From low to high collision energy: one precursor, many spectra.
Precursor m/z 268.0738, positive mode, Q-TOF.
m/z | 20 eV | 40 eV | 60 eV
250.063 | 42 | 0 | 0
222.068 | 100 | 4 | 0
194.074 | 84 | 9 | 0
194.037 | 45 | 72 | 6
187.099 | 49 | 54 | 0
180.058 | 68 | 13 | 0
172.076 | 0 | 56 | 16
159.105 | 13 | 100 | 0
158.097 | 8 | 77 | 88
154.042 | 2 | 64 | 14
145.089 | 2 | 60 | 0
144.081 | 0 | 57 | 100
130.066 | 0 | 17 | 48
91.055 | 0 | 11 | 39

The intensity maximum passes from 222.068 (C12H13ClNO+) at low energy to 144.081 (C10H10N+) at high energy.
1. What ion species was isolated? [M+H]+
2. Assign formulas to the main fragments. 250.063 C13H13ClNO2+, 222.068 C12H13ClNO+, 194.074 C11H13ClN+, 194.037 C10H9ClNO+, 187.099 C12H13NO+, 180.058 C10H11ClN+, 172.076 C11H10NO+, 159.105 C11H13N+
3. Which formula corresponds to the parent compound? C13H14ClNO3
4. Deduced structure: Cc1ccc(N(C)C(=O)C2CC2C(=O)O)cc1Cl
